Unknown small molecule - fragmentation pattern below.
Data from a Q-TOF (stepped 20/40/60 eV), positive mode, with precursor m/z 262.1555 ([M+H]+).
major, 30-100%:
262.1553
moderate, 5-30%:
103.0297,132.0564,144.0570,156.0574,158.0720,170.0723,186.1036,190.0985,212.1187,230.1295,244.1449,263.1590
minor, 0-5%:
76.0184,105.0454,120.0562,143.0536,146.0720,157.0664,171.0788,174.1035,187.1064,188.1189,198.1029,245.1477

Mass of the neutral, [M+H]+ basis: 262.1555 - 1.0073 = 261.1482 Da
Candidates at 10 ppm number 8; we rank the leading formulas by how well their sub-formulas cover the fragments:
C14H19N3O2 +1.9 ppm, 81%
C7H16FN9O +7.8 ppm, 64%
C12H24NO3P -4.4 ppm, 48%
Most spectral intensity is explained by C14H19N3O2; it sits at +1.9 ppm with RDBE 7.
Major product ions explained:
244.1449 C14H18N3O+, loss of water (H2O)
230.1295 C13H16N3O+, loss of methanol (CH4O)
190.0985 C10H12N3O+, loss of C4H8O
186.1036 C11H12N3+, loss of C3H8O2
170.0723 C10H8N3+, loss of C4H12O2
158.0720 C9H8N3+, loss of C5H12O2
156.0574 C9H6N3+, loss of C5H14O2
132.0564 C7H6N3+, loss of C7H14O2
103.0297 C6H3N2+, loss of C8H17NO2
Fragment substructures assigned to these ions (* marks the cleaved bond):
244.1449 *C(COC)CN(CC(*)(C)C)c1cc(C#N)ccn1
230.1295 *CC1CN(c2cc(C#N)ccn2)CC(C)(C)O1
186.1036 *CN(CC(*)(C)C)c1cc(C#N)ccn1
170.0723 *N(CC(*)(C)C)c1cc(C#N)ccn1
Name: 2-[6-(methoxymethyl)-2,2-dimethylmorpholin-4-yl]pyridine-4-carbonitrile; Formula: C14H19N3O2; SMILES: COCC1CN(c2cc(C#N)ccn2)CC(C)(C)O1
